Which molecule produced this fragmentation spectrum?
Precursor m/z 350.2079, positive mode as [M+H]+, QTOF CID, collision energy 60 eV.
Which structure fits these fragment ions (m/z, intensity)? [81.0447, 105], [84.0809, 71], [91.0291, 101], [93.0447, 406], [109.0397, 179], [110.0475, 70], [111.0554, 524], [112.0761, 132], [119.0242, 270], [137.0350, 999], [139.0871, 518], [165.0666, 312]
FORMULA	C18H27N3O4
SMILES	CCn1cccc(NC(=O)NC2CCCC2C(=O)OC(C)(C)C)c1=O
